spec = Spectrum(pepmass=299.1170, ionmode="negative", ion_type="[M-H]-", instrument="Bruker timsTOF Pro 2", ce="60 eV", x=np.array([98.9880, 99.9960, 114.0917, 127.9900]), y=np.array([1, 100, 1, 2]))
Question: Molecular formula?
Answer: C14H21ClN2O3
Question: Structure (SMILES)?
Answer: CCn1cc(Cl)cc1C(=O)N(CC(=O)O)CC(C)(C)C
